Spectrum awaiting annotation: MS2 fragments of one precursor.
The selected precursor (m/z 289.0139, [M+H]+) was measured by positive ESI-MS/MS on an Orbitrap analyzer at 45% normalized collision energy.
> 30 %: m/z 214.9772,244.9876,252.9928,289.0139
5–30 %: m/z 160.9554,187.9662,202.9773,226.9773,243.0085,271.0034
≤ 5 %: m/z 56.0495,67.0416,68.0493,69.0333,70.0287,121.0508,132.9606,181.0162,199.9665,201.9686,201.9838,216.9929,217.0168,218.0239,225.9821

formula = C11H10Cl2N2O3
smiles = OC1CN(c2nc3cc(Cl)cc(Cl)c3o2)CC1O
